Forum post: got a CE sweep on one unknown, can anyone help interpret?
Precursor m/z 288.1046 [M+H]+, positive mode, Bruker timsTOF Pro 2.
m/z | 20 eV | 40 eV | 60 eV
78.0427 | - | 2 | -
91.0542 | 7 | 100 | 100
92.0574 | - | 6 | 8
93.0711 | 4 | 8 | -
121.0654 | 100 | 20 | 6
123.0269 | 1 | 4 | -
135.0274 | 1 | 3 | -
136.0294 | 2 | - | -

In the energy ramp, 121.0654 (C8H9O+) starts as the base peak and 91.0542 (C7H7+) ends as it.
Q: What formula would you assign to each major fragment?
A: 121.0654 C8H9O+, 91.0542 C7H7+
Q: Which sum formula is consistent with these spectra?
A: C16H17NO2S
Q: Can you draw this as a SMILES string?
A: COc1ccccc1CNC(=O)CSc1ccccc1
